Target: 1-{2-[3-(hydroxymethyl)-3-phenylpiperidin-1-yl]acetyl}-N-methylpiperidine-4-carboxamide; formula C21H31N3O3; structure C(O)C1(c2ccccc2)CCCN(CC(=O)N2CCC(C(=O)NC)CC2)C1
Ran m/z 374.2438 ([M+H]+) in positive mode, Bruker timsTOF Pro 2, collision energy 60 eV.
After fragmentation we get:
91.055,1.000 94.066,0.302
96.081,0.231 98.097,0.307
105.071,0.292 117.070,0.253
128.063,0.393 129.070,0.394
131.086,0.194 143.086,0.228
186.129,0.736 204.139,0.312
